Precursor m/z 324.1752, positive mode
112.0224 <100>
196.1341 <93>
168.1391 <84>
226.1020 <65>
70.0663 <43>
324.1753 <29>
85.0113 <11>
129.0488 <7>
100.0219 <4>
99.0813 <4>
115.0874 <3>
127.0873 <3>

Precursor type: [M+H]+
Molecular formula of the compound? C16H25N3O2S
Count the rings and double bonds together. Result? 6
Detected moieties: amide; pyrrolidine; thiazole
Tentative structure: Cc1ncsc1CNC(=O)C1CCCN1C(=O)CC(C)(C)C
MS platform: Bruker timsTOF Pro 2
Which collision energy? stepped 20/40/60 eV
CCS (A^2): 175.2
